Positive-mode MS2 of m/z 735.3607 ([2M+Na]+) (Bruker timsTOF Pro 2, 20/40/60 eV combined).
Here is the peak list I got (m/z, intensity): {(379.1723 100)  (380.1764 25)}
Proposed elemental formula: C19H24N4O3. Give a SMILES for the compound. C1CC1n1c(CNC(=O)CCC(=O)N2CCOCC2)nc2ccccc21.
